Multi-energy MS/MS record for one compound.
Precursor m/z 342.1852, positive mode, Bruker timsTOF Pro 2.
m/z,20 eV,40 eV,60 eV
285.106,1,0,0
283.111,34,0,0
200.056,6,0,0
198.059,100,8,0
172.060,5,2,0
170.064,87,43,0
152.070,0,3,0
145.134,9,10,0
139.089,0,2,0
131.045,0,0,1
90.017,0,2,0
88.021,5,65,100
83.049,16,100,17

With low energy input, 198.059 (C9H12NO2S+) is the prominent product ion; with high energy input, 88.021 (C3H6NS+) is.
1. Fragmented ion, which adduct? [M+H]+
2. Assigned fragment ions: 283.111 C13H19N2O3S+, 198.059 C9H12NO2S+, 170.064 C8H12NOS+, 145.134 C7H17N2O+, 88.021 C3H6NS+, 83.049 C5H7O+
3. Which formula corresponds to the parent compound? C16H27N3O3S
4. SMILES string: CCN(CC(=O)NC(C)C)C(=O)C1CSCN1C(=O)C1CCC1
5. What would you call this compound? 2-[1-(3-cyclobutanecarbonyl-1,3-thiazolidin-4-yl)-N-ethylformamido]-N-(propan-2-yl)acetamide
